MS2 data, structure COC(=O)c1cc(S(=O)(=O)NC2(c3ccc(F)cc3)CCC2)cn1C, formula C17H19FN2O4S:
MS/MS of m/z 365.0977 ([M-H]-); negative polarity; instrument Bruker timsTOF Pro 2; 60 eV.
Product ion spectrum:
Intense: [123.033 138.056]
Moderate: [63.963 78.036 80.052 103.031 106.030 108.044 120.025 137.048 162.044 202.017 307.018]
Faint: [77.966 79.046 92.050 100.020 136.039]
